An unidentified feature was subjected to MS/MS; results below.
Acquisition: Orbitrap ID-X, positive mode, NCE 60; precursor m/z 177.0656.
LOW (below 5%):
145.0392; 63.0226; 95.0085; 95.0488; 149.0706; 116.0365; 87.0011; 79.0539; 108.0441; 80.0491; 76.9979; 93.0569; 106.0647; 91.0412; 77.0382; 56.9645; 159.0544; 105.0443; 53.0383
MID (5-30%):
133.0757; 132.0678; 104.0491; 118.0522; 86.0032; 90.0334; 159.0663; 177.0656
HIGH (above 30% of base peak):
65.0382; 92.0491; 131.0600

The [M+H]+ assignment implies a neutral mass of 177.0656 - 1.0073 = 176.0583 Da.
With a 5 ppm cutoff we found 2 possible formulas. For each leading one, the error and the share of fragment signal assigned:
C9H8N2O2 -1.4 ppm, 93%
C4H9ClN6 +3.4 ppm, 0%
m/z 131.0600 fits C8H7N2+ from C9H8N2O2 but has no sub-formula in C4H9ClN6.
On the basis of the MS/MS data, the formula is C9H8N2O2 (-1.4 ppm; 7 rings and double bonds).
Given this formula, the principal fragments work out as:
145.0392 C8H5N2O+, loss of CH4O
133.0757 C8H9N2+, loss of carbon dioxide (CO2)
132.0678 C8H8N2+, loss of CHO2
131.0600 C8H7N2+, loss of formic acid (or H2O + CO) (CH2O2)
118.0522 C7H6N2+, loss of C2H3O2
Structural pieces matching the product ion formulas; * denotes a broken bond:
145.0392 *C(=O)c1ccc2c(c1)ncn2*
133.0757 *c1ccc2c(c1)ncn2C
132.0678 *c1ccc2c(c1)ncn2C
131.0600 *c1ccc2c(c1)ncn2C
Annotation: c1nc2cc(C(=O)O)ccc2n1C, C9H8N2O2
